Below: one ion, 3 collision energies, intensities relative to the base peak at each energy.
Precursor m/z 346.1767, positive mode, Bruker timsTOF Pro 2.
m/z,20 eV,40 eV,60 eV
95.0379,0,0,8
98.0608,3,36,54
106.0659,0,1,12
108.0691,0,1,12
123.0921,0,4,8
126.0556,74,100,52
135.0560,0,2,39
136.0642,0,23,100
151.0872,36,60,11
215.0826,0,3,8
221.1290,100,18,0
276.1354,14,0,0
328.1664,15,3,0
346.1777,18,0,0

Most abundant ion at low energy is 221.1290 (C12H17N2O2+); at high energy it is 136.0642 (C7H8N2O+).
Ion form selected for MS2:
[M+H]+
Which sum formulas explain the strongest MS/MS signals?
328.1664 C18H22N3O3+, 276.1354 C14H18N3O3+, 221.1290 C12H17N2O2+, 151.0872 C8H11N2O+, 136.0642 C7H8N2O+, 135.0560 C7H7N2O+, 126.0556 C6H8NO2+, 108.0691 C6H8N2+
Top-ranked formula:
C18H23N3O4
Elucidated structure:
CN1C(=O)C(C)(C)COc2ccc(NC(=O)CC3CCNC3=O)cc21
Best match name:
2-(2-oxopyrrolidin-3-yl)-N-(3,3,5-trimethyl-4-oxo-2,3,4,5-tetrahydro-1,5-benzoxazepin-7-yl)acetamide
